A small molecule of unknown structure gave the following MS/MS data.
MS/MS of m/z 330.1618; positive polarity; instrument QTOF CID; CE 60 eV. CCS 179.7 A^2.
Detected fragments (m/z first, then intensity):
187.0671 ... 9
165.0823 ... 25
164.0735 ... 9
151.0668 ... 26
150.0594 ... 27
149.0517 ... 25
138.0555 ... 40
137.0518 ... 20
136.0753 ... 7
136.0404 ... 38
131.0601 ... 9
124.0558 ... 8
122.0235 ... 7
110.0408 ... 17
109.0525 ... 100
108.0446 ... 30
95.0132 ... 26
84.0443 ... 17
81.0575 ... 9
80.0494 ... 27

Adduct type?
[M+H]+
State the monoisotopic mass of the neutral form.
329.1540
Precursor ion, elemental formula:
C18H21FN3O2+
What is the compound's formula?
C18H20FN3O2
RDBE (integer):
10
Structural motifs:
amide; aniline nitrogen; benzene ring; pyridine; aryl fluoride
What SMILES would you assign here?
CCCN1CCN(C(=O)c2ccc(=O)n(C)c2)c2cc(F)ccc21
Identified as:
5-(7-fluoro-4-propyl-1,2,3,4-tetrahydroquinoxaline-1-carbonyl)-1-methyl-1,2-dihydropyridin-2-one
